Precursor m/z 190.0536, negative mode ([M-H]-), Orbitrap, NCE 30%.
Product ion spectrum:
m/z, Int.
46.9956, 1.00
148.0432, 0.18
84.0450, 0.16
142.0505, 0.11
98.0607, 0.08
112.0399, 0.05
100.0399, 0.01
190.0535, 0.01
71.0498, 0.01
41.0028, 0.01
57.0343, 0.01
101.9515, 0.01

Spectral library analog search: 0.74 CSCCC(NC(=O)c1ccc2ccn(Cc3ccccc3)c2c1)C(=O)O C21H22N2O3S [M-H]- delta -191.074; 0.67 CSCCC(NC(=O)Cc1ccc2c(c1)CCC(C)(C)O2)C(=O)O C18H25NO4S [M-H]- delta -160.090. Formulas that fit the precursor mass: C8H6FN5 (+0.8 ppm), C7H13NO3S (-3.9 ppm). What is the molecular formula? C7H13NO3S. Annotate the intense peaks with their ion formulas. 148.0432 C5H10NO2S-; 84.0450 C4H6NO-; 46.9956 CH3S-. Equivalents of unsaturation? 2. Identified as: N-Acetyl-L-methionine. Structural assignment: CSCCC(NC(C)=O)C(=O)O.
